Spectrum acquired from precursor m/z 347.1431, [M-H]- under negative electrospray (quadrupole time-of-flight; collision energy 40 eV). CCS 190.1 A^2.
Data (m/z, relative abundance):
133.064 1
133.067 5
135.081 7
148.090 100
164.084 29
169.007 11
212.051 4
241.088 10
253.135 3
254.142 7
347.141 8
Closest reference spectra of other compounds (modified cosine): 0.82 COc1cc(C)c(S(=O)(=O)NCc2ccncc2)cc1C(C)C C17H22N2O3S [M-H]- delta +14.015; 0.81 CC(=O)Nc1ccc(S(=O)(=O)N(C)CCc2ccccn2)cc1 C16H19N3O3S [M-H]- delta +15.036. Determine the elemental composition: C18H24N2O3S. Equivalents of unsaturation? 8. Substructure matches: sulfonamide; benzene ring; pyridine. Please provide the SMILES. CCOc1cc(C)c(C(C)C)cc1S(=O)(=O)NCc1ccncc1.
